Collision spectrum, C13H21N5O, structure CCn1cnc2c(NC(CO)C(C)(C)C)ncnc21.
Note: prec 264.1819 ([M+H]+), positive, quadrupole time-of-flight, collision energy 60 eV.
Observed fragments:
Dominant [> 30 %]: 119.036 / 136.062
Intermediate [5–30 %]: 92.025 / 94.041 / 109.051 / 148.062
Minor [≤ 5 %]: 147.067 / 164.094
